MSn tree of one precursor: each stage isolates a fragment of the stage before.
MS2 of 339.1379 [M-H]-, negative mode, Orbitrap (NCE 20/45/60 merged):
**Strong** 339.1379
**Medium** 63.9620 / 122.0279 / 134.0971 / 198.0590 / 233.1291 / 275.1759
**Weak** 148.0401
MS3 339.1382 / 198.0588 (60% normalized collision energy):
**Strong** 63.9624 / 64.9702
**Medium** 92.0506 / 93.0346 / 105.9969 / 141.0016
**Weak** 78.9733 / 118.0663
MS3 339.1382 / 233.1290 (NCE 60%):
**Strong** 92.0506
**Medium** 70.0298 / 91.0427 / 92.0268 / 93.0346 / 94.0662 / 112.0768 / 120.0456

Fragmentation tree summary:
C16H23N2O4S-, minus C7H11NO2 gives C9H12NO2S-
MolecularFormula: C16H24N2O4S. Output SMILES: CC(C)NS(=O)(=O)c1ccc(C(=O)N2CCC(C)C(O)C2)cc1. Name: 4-(3-hydroxy-4-methylpiperidine-1-carbonyl)-N-(propan-2-yl)benzene-1-sulfonamide.
